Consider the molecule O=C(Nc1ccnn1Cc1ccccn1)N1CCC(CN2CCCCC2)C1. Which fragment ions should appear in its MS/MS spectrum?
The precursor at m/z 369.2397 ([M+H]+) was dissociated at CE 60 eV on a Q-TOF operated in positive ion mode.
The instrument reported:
# strong, over 30%
92.050
# medium, 5 to 30%
98.097 169.171 201.078
# weak, up to 5%
84.081
